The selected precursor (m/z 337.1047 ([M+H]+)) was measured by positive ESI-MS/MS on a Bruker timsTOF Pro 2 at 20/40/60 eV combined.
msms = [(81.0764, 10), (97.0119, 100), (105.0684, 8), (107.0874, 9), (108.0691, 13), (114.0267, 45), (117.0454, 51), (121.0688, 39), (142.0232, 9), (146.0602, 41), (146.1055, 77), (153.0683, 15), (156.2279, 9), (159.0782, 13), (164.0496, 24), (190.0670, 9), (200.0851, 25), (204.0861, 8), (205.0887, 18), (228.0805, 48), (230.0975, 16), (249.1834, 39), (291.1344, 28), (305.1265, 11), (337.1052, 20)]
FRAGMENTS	114.0267 C4H6N2S+, 105.0684 C8H9+, 97.0119 C5H5S+
FORMULA	C16H20N2O2S2
NAME	[(2,3-dihydro-1H-inden-2-yl)[(thiophen-2-yl)methyl]sulfamoyl]dimethylamine
SMILES	CN(C)S(=O)(=O)N(Cc1cccs1)C1Cc2ccccc2C1
